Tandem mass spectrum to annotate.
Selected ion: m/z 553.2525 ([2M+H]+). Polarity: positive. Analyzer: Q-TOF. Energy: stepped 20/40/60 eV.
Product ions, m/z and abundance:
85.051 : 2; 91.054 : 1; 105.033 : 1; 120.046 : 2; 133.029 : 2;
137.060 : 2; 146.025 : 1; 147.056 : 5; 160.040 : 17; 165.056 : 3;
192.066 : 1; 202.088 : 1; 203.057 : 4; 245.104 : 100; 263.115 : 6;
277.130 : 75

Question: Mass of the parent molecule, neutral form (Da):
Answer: 276.1222
Question: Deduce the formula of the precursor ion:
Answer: C26H33N8O6+
Question: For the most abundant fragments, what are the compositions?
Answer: 277.130 C13H17N4O3+, 263.115 C12H15N4O3+, 245.104 C12H13N4O2+, 203.057 C9H7N4O2+
Question: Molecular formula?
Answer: C13H16N4O3
Question: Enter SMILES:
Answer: CCCn1nnnc1COc1cccc(C(=O)OC)c1
Question: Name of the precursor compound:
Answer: methyl 3-[(1-propyl-1H-1,2,3,4-tetrazol-5-yl)methoxy]benzoate
